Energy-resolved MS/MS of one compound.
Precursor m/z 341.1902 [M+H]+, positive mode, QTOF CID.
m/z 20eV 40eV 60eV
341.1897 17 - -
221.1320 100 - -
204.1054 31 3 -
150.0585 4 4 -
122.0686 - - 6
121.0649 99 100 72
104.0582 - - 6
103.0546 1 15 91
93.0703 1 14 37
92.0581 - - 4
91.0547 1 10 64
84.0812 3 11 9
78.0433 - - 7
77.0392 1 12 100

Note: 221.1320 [C9H21N2O2S+] is the top peak at low CE, replaced by 77.0392 [C6H5+] once the energy is high.
{"fragments": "221.1320 C9H21N2O2S+; 204.1054 C9H18NO2S+; 121.0649 C8H9O+; 103.0546 C8H7+; 93.0703 C7H9+; 91.0547 C7H7+; 84.0812 C5H10N+; 77.0392 C6H5+", "formula": "C17H28N2O3S", "smiles": "CC(C)CS(=O)(=O)N1CCC(NC(C)c2cccc(O)c2)CC1"}
